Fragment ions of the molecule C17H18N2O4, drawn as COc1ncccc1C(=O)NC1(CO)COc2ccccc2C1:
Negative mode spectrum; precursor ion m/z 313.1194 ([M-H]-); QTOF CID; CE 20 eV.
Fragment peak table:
| m/z | rel. int. |
|---|---|
| 151.0514 | 999 |
| 313.1198 | 350 |
| 283.1088 | 277 |
| 295.1074 | 168 |
| 242.0820 | 23 |
| 161.0594 | 21 |
